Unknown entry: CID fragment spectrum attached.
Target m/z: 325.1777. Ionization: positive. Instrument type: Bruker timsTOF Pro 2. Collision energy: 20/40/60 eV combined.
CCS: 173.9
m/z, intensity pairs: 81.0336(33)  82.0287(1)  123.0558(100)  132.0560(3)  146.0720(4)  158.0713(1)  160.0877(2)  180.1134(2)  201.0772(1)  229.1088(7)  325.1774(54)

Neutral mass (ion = [M+H]+): 325.1777 - 1.0073 = 324.1704 Da.
Formula: C17H20N6O, +1.7 ppm, RDBE 11 (one of 34 candidates at 10 ppm).
Explained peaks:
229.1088 C12H13N4O+, loss of C5H8N2
146.0720 C8H8N3+, loss of C9H13N3O
123.0558 C6H7N2O+, loss of C11H14N4
81.0336 C5H5O+, loss of C12H16N6
Match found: C17H20N6O / C(=O)(c1cc(C)nn1C)N1CCCN(c2ncccc2C#N)CC1
